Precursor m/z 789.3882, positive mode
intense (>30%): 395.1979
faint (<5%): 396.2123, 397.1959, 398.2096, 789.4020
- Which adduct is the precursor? [2M+H]+
- Composition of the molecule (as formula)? C23H26N2O4
- Which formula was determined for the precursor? C46H53N4O8+
- MS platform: Bruker timsTOF Pro 2
- CE: 20 eV
- Collision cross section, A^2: 276.7
